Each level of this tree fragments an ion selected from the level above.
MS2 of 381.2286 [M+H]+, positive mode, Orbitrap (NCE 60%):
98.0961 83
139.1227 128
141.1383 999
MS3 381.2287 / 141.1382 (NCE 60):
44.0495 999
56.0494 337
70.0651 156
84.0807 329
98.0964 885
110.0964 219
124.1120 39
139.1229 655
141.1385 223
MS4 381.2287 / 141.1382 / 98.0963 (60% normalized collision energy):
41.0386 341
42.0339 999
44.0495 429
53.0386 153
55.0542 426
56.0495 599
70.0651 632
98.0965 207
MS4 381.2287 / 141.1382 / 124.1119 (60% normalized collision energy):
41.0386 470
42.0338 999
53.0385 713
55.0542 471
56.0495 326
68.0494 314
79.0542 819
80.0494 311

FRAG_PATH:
C22H29N4O2+, minus C14H12N2O2 gives C8H17N2+, minus C2H5N gives C6H12N+
C22H29N4O2+, minus C14H12N2O2 gives C8H17N2+, minus H3N gives C8H14N+
FORMULA	C22H28N4O2
SMILES	O=C(NCc1ccc(Cn2ccccc2=O)cc1)N1CCN2CCCCC2C1
